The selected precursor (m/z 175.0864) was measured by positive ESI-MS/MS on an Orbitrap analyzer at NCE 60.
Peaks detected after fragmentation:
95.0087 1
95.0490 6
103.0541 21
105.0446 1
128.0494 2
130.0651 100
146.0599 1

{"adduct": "[M+H]+", "neutral_mass": "174.0793", "precursor_ion": "C10H11N2O+", "fragments": "130.0651 C9H8N+", "formula": "C10H10N2O", "smiles": "NC(=O)Cc1c[nH]c2ccccc12", "name": "indole-3-acetamide", "reported_from": "Pseudomonas savastanoi, Arabidopsis thaliana"}
